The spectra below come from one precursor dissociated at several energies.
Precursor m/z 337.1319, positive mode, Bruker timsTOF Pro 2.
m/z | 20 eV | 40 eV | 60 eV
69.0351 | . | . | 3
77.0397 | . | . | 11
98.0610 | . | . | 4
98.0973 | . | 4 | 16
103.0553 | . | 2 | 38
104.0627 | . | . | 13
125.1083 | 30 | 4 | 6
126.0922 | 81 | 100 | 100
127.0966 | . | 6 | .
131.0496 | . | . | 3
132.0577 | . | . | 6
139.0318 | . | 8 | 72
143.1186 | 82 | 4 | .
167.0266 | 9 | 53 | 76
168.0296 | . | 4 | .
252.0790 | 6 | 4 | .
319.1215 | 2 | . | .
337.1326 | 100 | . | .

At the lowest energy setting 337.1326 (C17H22ClN2O3+) is the base peak; at the highest, 126.0922 (C7H12NO+) is.
1. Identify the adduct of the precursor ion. [M+H]+
2. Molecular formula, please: C17H21ClN2O3
3. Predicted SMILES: CC(CN1CCCC1=O)NC(=O)Cc1cc(Cl)cc2c1OCC2
